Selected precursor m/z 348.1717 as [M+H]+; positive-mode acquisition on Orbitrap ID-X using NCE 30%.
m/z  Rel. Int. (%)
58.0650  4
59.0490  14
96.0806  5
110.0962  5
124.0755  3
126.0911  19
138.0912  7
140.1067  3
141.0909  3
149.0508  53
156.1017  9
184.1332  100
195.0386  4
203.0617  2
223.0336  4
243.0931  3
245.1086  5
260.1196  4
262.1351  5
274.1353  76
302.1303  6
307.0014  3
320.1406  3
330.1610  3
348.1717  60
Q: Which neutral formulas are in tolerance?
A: C15H27Cl2N5 (+0.2 ppm), C18H22FN3O3 (-0.3 ppm), C14H26F4NO2P (+2.0 ppm), C11H22FN9OS (-2.3 ppm); 25 CHNOPSFCl formulas within 5 ppm
Q: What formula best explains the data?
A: C18H22FN3O3
Q: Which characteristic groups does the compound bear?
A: amide, benzene ring, piperidine, aryl fluoride
Q: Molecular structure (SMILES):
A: CCOCC(=O)N1CCCC(Cc2nc(-c3ccccc3F)no2)C1
